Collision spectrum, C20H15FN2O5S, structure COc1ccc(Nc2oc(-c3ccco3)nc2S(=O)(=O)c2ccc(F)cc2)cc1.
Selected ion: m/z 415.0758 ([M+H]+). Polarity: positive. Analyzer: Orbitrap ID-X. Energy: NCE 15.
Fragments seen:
m/z 95.0126 intensiteit 4,
m/z 122.0596 intensiteit 3 "C7H8NO+",
m/z 134.0596 intensiteit 3,
m/z 142.9957 intensiteit 4 "C6H4FOS+",
m/z 228.0650 intensiteit 3,
m/z 255.0757 intensiteit 45 "C14H11N2O3+",
m/z 256.0836 intensiteit 100 "C14H12N2O3+",
m/z 272.0787 intensiteit 17,
m/z 415.0755 intensiteit 4 "C20H16FN2O5S+"
